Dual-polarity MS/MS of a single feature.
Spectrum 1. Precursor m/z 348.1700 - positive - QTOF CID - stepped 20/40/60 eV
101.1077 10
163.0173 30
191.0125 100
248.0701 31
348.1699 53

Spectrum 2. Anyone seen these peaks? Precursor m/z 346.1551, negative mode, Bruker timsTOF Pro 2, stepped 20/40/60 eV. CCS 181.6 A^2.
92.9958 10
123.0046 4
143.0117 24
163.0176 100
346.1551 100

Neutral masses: 347.1627 from 348.1700 as [M+H]+; 347.1624 from 346.1551 as [M-H]-.
What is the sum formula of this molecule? C16H21F4N3O
List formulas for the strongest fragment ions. from the [M+H]+ precursor, 248.0701 C11H10F4NO+; 191.0125 C8H3F4O+; 101.1077 C5H13N2+
Compound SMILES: CC(CNC(=O)c1ccc(F)c(C(F)(F)F)c1)N1CCN(C)CC1
